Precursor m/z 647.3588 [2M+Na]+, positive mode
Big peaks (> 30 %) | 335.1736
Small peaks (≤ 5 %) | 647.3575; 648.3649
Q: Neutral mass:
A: 312.1838
Q: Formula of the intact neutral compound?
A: C19H24N2O2
Q: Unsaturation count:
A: 9
Q: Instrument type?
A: Bruker timsTOF Pro 2
Q: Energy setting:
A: 20/40/60 eV combined
Q: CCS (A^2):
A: 263.1
